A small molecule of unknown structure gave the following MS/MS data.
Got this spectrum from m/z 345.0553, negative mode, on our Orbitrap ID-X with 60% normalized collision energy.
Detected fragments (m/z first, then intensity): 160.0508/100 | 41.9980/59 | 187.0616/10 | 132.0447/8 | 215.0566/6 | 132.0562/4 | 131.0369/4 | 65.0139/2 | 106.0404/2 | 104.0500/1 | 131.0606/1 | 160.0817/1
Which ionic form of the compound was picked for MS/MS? [M-H]-. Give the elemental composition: C16H12ClFN4O2. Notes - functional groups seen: amide; benzene ring; pyrazole; pyrimidine; aryl fluoride; aryl chloride. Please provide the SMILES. O=C(c1cc(F)ccc1Cl)N1CCc2nc3cc[nH]n3c(=O)c2C1.
